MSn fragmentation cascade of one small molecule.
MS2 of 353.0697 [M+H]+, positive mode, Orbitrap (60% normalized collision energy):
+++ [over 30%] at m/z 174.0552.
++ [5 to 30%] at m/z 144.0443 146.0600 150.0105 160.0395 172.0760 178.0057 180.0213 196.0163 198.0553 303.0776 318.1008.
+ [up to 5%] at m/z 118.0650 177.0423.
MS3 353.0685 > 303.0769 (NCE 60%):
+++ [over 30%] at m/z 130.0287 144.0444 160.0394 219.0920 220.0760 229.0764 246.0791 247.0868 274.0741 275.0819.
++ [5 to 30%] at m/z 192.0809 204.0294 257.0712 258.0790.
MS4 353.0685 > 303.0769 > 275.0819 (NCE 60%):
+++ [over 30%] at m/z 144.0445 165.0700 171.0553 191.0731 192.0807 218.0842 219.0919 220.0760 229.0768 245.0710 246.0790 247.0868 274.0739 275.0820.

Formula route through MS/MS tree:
C19H14ClN2O3+ -(CH3Cl)-> C18H11N2O3+ -(CO)-> C17H11N2O2+
Deduce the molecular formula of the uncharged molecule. C19H13ClN2O3
Name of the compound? Antifungal agent 1
Top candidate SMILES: Cn1c2c(c3cc(O)ccc31)C(=O)C(Nc1ccc(Cl)cc1)=CC2=O
